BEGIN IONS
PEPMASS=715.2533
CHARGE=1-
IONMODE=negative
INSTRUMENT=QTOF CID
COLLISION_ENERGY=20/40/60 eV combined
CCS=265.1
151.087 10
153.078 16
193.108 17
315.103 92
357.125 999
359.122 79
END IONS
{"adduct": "[2M-H]-", "formula": "C17H19ClN6O", "precursor_ion": "C34H37Cl2N12O2-", "smiles": "CN(Cc1cc(=O)[nH]c(N)n1)C1CCN(c2cc(Cl)ccc2C#N)C1"}
